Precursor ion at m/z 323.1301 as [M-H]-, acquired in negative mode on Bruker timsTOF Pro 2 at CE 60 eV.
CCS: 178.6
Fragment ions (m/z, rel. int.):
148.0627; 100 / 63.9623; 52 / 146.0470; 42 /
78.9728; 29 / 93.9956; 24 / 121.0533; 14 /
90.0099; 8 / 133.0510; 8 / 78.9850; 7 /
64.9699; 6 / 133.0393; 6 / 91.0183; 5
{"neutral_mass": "324.1368", "precursor_ion": "C13H19N6O2S-", "fragments": "148.0627 C6H6N5-, 146.0470 C6H4N5-, 93.9956 CH4NO2S-, 78.9728 HNO2S-, 63.9623 O2S-", "formula": "C13H20N6O2S", "rdbe": "7", "groups": "aniline nitrogen, sulfonamide, piperidine, pyrazole, pyrimidine", "smiles": "Cn1ncc2c(N3CCCC(CNS(C)(=O)=O)C3)ncnc21", "name": "N-[(1-{1-methyl-1H-pyrazolo[3,4-d]pyrimidin-4-yl}piperidin-3-yl)methyl]methanesulfonamide"}
